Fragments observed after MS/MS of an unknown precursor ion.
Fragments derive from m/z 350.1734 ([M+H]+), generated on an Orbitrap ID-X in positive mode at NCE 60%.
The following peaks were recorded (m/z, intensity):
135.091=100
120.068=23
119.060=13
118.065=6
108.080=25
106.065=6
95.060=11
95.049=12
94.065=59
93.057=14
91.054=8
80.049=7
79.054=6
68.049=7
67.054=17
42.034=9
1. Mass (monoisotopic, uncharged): 349.1669
2. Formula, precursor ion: C17H25ClN5O+
3. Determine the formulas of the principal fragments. 135.091 C8H11N2+, 120.068 C7H8N2+, 108.080 C7H10N+, 94.065 C6H8N+, 67.054 C5H7+
4. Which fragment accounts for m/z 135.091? C8H11N2+
5. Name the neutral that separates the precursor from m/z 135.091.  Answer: C9H14ClN3O
6. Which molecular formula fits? C17H24ClN5O
7. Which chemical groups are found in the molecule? alcohol; secondary amine; pyrazole; aryl chloride
8. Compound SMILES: Cn1cc(CNC2CC(Cn3cc(Cl)cn3)CC2O)c(C2CC2)n1
